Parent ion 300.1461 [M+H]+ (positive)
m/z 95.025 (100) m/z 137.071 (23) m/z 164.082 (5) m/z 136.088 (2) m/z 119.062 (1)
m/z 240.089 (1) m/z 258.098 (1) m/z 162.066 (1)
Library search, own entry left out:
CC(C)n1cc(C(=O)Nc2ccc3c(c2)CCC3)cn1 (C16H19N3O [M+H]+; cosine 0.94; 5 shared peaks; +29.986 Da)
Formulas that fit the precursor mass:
C15H17N5O2 (+2.0 ppm), C8H22FN7S2 (+8.7 ppm), C12H21N5O2S (-9.3 ppm), C8H22N5O5P (+9.9 ppm); 25 CHNOPSFCl formulas within 10 ppm
Formula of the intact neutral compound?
C15H17N5O2
Exercise: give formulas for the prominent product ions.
164.082 C8H10N3O+; 137.071 C7H9N2O+; 95.025 C4H3N2O+
Structure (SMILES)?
CC(C)n1cc(C(=O)Nc2cn(C)nc2-c2ccco2)cn1
Instrument:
Bruker timsTOF Pro 2
Which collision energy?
40 eV
Collision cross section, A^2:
176.7
